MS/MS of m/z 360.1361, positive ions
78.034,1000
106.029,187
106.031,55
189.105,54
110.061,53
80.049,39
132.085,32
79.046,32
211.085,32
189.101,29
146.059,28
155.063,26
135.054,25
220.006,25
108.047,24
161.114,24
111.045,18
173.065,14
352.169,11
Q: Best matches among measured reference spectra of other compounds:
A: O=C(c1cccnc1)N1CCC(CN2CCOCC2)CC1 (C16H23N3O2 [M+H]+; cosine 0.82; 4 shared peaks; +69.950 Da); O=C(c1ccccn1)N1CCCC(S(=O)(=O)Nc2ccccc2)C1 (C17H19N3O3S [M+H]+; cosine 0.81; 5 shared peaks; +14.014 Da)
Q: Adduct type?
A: [M+Na]+
Q: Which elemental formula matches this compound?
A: C16H23N3O3S
Q: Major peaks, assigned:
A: 106.031 C3H8NOS+, 106.029 C6H4NO+, 78.034 C5H4N+
Q: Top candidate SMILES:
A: O=C(c1ccccn1)N1CCCC(S(=O)(=O)NC2CCCC2)C1
Q: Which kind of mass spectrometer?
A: Bruker timsTOF Pro 2
Q: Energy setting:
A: 60 eV
Q: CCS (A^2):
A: 181.7
